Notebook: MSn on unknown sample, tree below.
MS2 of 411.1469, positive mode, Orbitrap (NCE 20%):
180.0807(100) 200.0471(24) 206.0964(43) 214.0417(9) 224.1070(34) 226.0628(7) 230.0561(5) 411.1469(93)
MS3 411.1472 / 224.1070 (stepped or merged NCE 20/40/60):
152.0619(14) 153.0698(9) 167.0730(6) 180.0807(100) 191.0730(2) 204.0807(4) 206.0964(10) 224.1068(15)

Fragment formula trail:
C23H24ClN2O3+, minus C8H10ClNO2 gives C15H14NO+
{"adduct": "[M+H]+", "formula": "C23H23ClN2O3", "smiles": "OC(CNc1cc(OC)c(Cl)cc1OC)Cn1c2ccccc2c2ccccc21"}
